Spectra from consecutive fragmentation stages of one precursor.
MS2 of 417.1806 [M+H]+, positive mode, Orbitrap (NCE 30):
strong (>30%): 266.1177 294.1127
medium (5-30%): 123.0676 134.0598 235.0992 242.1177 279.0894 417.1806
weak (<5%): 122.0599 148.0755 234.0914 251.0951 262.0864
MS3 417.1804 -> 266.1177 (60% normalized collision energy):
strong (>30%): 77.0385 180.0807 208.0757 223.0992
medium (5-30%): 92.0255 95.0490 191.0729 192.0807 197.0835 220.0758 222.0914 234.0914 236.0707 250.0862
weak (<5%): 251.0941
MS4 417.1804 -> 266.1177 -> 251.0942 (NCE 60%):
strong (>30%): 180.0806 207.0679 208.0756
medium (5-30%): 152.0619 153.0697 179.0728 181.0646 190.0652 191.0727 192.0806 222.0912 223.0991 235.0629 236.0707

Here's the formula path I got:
C25H25N2O4+ -(C8H9NO2)-> C17H16NO2+ -(CH3)-> C16H13NO2+
- Deduce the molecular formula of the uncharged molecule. C25H24N2O4
- Top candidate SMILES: COc1ccc(NC2=CC(c3cccc(OC)c3)N(c3ccc(OC)cc3)C2=O)cc1
